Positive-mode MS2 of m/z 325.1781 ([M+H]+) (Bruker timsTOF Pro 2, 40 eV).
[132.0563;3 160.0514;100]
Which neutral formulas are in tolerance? C17H20N6O (+3.0 ppm), C15H30Cl2N2O (-8.3 ppm), C11H25ClN6O3 (+9.7 ppm); 34 CHNOPSFCl formulas within 10 ppm. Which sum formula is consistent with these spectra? C17H20N6O. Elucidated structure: Cc1ccn2ncc(C(=O)N3CCCC(c4cc(C)[nH]n4)C3)c2n1. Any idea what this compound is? 3-(5-methyl-1H-pyrazol-3-yl)-1-{5-methylpyrazolo[1,5-a]pyrimidine-3-carbonyl}piperidine.
